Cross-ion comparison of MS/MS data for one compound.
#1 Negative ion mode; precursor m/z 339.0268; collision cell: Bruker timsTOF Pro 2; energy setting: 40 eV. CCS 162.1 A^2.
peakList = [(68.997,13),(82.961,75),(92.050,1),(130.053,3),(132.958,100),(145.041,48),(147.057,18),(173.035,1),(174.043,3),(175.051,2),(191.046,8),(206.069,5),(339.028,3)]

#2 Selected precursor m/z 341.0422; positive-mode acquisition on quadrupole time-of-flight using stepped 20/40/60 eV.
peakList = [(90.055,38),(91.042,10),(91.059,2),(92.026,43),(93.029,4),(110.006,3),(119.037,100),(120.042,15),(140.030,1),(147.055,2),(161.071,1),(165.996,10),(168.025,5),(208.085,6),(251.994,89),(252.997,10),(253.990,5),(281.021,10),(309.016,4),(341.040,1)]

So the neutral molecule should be 340.0341 from 339.0268 as [M-H]-; 340.0349 from 341.0422 as [M+H]+.
1. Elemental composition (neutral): C11H11F3N2O5S
2. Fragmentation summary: from the [M+H]+ precursor, 281.021 C9H8F3N2O3S+, 251.994 C8H5F3NO3S+, 119.037 C7H5NO+, 91.042 C6H5N+, 90.055 C3H8NO2+
3. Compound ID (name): methyl 2-{[2-(trifluoromethanesulfonamido)phenyl]formamido}acetate
4. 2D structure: COC(=O)CNC(=O)c1ccccc1NS(=O)(=O)C(F)(F)F
